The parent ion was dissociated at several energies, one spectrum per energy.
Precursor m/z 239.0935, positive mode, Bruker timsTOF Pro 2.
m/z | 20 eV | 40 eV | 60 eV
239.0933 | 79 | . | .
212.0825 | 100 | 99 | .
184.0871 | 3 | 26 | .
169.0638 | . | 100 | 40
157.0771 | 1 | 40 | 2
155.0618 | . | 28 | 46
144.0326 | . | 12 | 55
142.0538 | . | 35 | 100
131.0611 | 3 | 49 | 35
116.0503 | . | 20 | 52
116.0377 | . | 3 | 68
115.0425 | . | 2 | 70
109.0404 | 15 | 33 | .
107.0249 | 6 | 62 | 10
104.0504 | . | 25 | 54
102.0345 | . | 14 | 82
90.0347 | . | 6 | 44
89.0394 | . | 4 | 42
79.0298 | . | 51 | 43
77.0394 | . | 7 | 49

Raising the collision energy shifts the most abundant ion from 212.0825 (C12H10N3O+) to 142.0538 (C9H6N2+).
1. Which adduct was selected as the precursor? [M+H]+
2. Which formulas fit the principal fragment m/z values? 212.0825 C12H10N3O+; 184.0871 C11H10N3+; 144.0326 C8H4N2O+; 142.0538 C9H6N2+; 131.0611 C8H7N2+; 116.0503 C8H6N+; 116.0377 C7H4N2+; 115.0425 C8H5N+
3. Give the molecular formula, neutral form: C13H10N4O
4. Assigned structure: CN(C(=O)c1cncnc1)c1ccccc1C#N
